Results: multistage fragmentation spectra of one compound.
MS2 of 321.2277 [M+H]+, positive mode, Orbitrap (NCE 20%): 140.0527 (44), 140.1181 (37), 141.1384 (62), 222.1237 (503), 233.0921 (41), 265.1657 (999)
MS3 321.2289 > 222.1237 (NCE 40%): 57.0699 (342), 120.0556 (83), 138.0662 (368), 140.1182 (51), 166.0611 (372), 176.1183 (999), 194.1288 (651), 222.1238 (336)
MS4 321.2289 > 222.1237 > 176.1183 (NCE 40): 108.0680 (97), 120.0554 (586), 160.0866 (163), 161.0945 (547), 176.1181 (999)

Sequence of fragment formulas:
C17H29N4O2+ -(C6H13N)-> C11H16N3O2+ -(CH2O2)-> C10H14N3+
{"formula": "C17H28N4O2", "smiles": "CN1CC(C(=O)Nc2cc(C(C)(C)C)nn2C(C)(C)C)CC1=O"}
